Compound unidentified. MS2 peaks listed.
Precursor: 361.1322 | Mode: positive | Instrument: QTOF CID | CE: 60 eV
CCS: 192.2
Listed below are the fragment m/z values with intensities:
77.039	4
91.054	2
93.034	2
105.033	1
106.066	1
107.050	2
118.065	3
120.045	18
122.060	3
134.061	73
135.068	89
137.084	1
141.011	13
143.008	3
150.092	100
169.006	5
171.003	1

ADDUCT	[M+H]+
FORMULA	C19H21ClN2O3
GROUPS	carboxylic acid, methoxy, tertiary amine, aniline nitrogen, benzene ring, piperazine, aryl chloride
SMILES	COc1ccccc1N1CCN(Cc2ccc(C(=O)O)c(Cl)c2)CC1
NAME	2-chloro-4-{[4-(2-methoxyphenyl)piperazin-1-yl]methyl}benzoic acid
